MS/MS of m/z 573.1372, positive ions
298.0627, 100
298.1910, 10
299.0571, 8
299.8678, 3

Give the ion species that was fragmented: [2M+Na]+. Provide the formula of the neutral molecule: C13H13N3O2S. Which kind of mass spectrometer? Bruker timsTOF Pro 2. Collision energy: 40 eV. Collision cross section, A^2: 237.0.
